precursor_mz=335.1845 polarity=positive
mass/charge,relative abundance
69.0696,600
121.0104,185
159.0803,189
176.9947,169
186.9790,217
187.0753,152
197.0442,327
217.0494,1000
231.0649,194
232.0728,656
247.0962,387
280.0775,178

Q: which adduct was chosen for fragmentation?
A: [M+H]+
Q: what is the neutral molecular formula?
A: C19H26O5
Q: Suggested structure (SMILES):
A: COC(=O)c1c2c(c(OC)c3c1CCC(C)(C)O3)OC(C)(C)CC2
Q: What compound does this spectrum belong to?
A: methyl 10-methoxy-2,2,8,8-tetramethyl-3,4,7,8-tetrahydro-2H,6H-pyrano[3,2-g]chromene-5-carboxylate
Q: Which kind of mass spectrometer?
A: Orbitrap ID-X
Q: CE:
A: NCE 60%
